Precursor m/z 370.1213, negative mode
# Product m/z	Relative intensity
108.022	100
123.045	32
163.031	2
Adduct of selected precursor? [M-H]-
Neutral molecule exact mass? 371.1281
Molecular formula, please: C19H18FN3O4
Propose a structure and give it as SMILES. COc1ccccc1OCCNC(=O)Cn1cnc2cc(F)ccc2c1=O
Instrument: Bruker timsTOF Pro 2
CE: 40 eV
CCS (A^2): 188.8
